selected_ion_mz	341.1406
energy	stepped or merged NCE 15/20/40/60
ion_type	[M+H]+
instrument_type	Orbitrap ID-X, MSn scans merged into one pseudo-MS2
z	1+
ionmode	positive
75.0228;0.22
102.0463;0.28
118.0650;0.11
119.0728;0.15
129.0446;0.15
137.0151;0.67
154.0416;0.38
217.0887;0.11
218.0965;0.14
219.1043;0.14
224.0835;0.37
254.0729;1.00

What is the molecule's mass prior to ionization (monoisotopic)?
340.1342
Label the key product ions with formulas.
254.0729 C16H13ClN+; 154.0416 C8H9ClN+; 137.0151 C8H6Cl+
Formula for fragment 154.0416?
C8H9ClN+
Predicted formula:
C20H21ClN2O
Key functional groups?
amide; benzene ring; indole; aryl chloride
SMILES:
CC(C)C(=O)NCC(c1ccccc1Cl)c1c[nH]c2ccccc12
